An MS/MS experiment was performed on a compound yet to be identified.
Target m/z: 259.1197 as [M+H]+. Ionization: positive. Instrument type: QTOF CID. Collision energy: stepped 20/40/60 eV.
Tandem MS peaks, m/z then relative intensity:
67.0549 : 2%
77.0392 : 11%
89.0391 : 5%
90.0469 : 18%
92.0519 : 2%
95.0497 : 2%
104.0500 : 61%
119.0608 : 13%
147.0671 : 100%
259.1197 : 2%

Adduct [M+H]+ -> M = 259.1197 - 1.0073 = 258.1124 Da
Mass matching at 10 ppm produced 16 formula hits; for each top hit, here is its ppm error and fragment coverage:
C13H14N4O2 +2.9 ppm, 99%
C11H19N2O3P -3.5 ppm, 100%
C12H19ClN2O2 -4.2 ppm, 62%
C12H18O6 +8.1 ppm, 62%
Tied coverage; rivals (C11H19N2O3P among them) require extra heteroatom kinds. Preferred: C13H14N4O2, +2.9 ppm, RDBE 9.
Taking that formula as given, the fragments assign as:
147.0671 C7H7N4+, loss of C6H8O2
77.0392 C6H5+, loss of C7H10N4O2; phenyl
Observed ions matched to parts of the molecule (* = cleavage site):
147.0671 *n1nnc(-c2ccccc2)n1
77.0392 *c1ccccc1
Record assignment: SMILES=O=C(O)C1(n2nnc(-c3ccccc3)n2)CCCC1; formula=C13H14N4O2
